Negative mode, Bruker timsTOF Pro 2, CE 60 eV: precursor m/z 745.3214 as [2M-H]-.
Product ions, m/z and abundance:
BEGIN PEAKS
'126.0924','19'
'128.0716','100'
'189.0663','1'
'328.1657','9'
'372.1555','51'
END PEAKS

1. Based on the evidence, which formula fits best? C19H23N3O5
2. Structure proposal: COc1ccc(-c2noc(CCCC(=O)N3CCCC(C(=O)O)C3)n2)cc1
3. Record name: 1-{4-[3-(4-methoxyphenyl)-1,2,4-oxadiazol-5-yl]butanoyl}piperidine-3-carboxylic acid
